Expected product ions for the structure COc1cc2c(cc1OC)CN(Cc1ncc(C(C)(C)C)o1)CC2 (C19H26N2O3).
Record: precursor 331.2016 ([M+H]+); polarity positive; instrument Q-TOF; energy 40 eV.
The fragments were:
LARGE (above 30% of base peak) at m/z 206.118 [C12H16NO2+].
MEDIUM (5-30%) at m/z 96.082 [C6H10N+] 164.084 [C10H12O2+] 165.092 [C10H13O2+] 174.092 [C11H12NO+] 175.100 [C11H13NO+] 177.092 [C11H13O2+] 178.098 [C11H14O2+] 179.107 [C11H15O2+] 191.095 [C11H13NO2+].
SMALL (below 5%) at m/z 138.092 [C8H12NO+] 190.087 [C11H12NO2+].
